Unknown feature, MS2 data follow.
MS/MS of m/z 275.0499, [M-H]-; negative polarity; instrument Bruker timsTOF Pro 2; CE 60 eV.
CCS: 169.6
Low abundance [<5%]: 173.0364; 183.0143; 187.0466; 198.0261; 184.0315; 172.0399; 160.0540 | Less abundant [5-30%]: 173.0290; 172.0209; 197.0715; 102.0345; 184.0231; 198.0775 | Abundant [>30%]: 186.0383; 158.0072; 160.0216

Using [M-H]-, the arithmetic 275.0499 + 1.0073 gives 276.0572 Da for M.
Mass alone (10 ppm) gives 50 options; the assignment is C13H12N2O3S, error +1.1 ppm, RDBE 9.
With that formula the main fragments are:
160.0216 C9H6NS-, loss of C4H5NO3
158.0072 C9H4NS-, loss of C4H7NO3
Identified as CC(NC(=O)c1ccc(-c2cccnc2)s1)C(=O)O (molecular formula C13H12N2O3S).
